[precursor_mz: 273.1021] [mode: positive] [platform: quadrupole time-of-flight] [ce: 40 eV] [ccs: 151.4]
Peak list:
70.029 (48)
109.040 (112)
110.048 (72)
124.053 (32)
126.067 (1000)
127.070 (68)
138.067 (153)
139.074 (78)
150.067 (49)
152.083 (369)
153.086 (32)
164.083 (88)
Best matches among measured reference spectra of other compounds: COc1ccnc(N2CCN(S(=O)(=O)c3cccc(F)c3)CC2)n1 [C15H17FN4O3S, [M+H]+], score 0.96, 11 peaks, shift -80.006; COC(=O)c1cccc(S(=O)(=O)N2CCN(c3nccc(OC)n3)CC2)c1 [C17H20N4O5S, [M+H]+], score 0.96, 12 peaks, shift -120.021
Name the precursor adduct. [M+H]+
Q: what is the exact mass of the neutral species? 272.0943
Formula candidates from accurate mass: C10H14ClFN6 (-1.6 ppm), C10H16N4O3S (+1.9 ppm), C8H21N2O4PS (-4.2 ppm), C7H15ClF2N6O (-5.8 ppm), C10H19ClF2N2S (+8.3 ppm); 30 CHNOPSFCl formulas within 10 ppm
What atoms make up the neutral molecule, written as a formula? C10H16N4O3S
Structure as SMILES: C1CN(c2nccc(OC)n2)CCN1S(C)(=O)=O
